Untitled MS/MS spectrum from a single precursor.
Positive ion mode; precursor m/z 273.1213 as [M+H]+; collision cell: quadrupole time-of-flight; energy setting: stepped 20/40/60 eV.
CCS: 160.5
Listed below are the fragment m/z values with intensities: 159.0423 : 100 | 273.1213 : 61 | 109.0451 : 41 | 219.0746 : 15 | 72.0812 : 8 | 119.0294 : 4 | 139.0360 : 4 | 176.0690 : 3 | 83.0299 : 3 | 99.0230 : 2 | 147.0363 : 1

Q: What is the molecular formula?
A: C13H15F3N2O
Q: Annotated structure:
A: O=C(NCc1ccc(C(F)(F)F)cc1)NCC1CC1
